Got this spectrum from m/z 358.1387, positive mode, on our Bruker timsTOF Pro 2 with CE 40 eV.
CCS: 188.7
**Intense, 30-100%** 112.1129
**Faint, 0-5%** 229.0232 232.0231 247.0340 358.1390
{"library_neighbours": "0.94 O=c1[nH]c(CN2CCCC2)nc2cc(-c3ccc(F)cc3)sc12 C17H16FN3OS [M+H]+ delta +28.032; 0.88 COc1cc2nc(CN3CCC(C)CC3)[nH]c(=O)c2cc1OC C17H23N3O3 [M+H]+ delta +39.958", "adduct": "[M+H]+", "neutral_mass": "357.1311", "candidate_formulas": "C19H20FN3OS (+0.9 ppm), C11H25ClN5O4P (-5.2 ppm), C14H26F2NO3PS (-7.0 ppm), C19H17F2N3O2 (+7.1 ppm), C13H27NO6S2 (+9.6 ppm); 74 CHNOPSFCl formulas within 10 ppm", "formula": "C19H20FN3OS", "precursor_ion": "C19H21FN3OS+", "fragments": "112.1129 C7H14N+", "groups": "tertiary amine, benzene ring, piperidine, thiophene, pyrimidine, aryl fluoride", "smiles": "CC1CCCN(Cc2nc3cc(-c4ccc(F)cc4)sc3c(=O)[nH]2)C1", "name": "6-(4-fluorophenyl)-2-[(3-methylpiperidin-1-yl)methyl]-3H,4H-thieno[3,2-d]pyrimidin-4-one"}
